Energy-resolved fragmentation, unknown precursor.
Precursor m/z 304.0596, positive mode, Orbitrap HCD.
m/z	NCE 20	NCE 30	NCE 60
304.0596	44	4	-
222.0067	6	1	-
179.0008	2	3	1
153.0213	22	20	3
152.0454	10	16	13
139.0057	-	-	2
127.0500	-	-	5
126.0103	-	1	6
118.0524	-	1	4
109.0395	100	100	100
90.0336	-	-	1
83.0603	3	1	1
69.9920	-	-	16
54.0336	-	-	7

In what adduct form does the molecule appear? [M+H]+
For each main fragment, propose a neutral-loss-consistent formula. 153.0213 C7H6ClN2+; 109.0395 C5H5N2O+
Formula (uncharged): C13H10ClN5O2
Deduced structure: n1ccc(C(=O)Nc2nnc(-c3ccccc3Cl)o2)n1C
